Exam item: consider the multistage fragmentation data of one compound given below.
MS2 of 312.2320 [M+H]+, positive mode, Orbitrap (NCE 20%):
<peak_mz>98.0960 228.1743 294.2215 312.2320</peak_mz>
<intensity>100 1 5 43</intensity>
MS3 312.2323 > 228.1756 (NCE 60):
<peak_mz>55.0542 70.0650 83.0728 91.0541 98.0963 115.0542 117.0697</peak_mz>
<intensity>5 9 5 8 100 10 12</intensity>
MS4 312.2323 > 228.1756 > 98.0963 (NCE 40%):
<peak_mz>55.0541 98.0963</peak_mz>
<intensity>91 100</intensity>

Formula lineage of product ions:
C21H30NO+ -(C5H8O)-> C16H22N+ -(C10H10)-> C6H12N+
Neutral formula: C21H29NO. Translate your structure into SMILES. OC(CCN1CCCCC1)(c1ccccc1)C1CC2C=CC1C2. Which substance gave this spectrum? biperiden.
